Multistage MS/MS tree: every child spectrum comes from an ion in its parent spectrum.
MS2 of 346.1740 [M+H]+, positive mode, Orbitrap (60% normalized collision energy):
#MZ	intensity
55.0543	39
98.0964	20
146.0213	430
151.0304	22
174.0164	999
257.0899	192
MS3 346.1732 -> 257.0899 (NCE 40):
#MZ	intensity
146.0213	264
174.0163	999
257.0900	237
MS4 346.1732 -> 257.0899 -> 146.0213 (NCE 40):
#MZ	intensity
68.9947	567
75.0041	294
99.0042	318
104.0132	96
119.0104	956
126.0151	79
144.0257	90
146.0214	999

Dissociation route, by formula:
C16H23F3N3O2+ -(C4H11NO)-> C12H12F3N2O+ -(C6H9NO)-> C6H3F3N+
{"formula": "C16H22F3N3O2", "smiles": "CC1CN(C(=O)c2ccncc2C(F)(F)F)CCN1CC(C)(C)O"}
